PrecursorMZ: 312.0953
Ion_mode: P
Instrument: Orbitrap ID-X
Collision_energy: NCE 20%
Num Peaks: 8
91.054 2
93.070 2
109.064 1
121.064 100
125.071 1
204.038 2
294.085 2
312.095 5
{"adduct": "[M+H]+", "formula": "C14H12F3N3O2", "smiles": "COc1ccccc1CNC(=O)c1nccc(C(F)(F)F)n1"}
